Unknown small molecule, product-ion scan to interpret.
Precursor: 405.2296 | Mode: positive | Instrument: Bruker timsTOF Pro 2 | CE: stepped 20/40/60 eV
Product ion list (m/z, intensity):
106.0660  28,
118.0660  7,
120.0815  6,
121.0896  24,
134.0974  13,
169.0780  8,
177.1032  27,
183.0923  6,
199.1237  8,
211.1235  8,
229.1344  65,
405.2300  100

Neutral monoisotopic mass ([M+H]+): 405.2296 - 1.0073 = 404.2223 Da
79 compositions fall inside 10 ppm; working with C24H28N4O2 (+2.7 ppm; RDBE 13).
Fragment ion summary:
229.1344 C14H17N2O+, loss of C10H12N2O
177.1032 C10H13N2O+, loss of C14H16N2O
134.0974 C9H12N+, loss of C15H17N3O2
121.0896 C8H11N+, loss of C16H18N3O2
106.0660 C7H8N+, loss of C17H21N3O2
Explained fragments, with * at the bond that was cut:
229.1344 *C1CCOC1c1ccnn1-c1ccccc1C
177.1032 *C(=O)NCC(C)(C)c1ccncc1
134.0974 *CC(C)(C)c1ccncc1
121.0896 *C(C)(C)c1ccncc1
Note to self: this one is Cc1ccccc1-n1nccc1C1OCCC1C(=O)NCC(C)(C)c1ccncc1, C24H28N4O2.
